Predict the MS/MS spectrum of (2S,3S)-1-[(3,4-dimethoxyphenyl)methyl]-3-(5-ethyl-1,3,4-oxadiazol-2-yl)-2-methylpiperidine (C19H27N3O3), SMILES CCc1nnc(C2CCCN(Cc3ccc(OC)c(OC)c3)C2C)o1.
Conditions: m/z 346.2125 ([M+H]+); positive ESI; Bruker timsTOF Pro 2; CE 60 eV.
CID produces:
-----
77.0392  7 C6H5+
78.0467  3 C6H6+
79.0549  7 C6H7+
80.0626  4 C6H8+
89.0391  4 C7H5+
90.0469  10 C7H6+
91.0547  12 C7H7+
105.0345  8 C7H5O+
106.0419  11
107.0500  68 C7H7O+
108.0574  20
118.0424  5
135.0453  21 C8H7O2+
151.0763  100 C9H11O2+
-----
Ion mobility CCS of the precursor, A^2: 187.7
